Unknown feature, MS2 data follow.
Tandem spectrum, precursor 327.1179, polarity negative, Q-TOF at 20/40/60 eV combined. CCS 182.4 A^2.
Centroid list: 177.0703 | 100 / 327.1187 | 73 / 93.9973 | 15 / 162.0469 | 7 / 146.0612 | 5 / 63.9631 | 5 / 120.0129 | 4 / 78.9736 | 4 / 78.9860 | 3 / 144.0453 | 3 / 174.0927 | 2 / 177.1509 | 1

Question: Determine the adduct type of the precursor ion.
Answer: [M-H-H2O]-
Question: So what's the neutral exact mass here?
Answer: 346.1351
Question: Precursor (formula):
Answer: C18H19N2O2S-
Question: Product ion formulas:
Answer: 177.0703 C6H13N2O2S-; 162.0469 C5H10N2O2S-; 146.0612 C9H8NO-; 93.9973 CH4NO2S-; 63.9631 O2S-
Question: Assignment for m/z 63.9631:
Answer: O2S-
Question: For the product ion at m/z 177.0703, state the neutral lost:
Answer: C12H6
Question: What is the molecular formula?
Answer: C18H22N2O3S
Question: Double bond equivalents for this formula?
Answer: 9
Question: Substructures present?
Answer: amide; sulfonamide; benzene ring
Question: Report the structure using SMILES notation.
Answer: CN(Cc1ccc(-c2ccccc2)cc1)C(=O)CS(=O)(=O)N(C)C
